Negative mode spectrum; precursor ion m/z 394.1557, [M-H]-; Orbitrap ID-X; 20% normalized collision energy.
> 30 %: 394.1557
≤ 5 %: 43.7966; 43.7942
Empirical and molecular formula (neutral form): C22H22FN3O3.
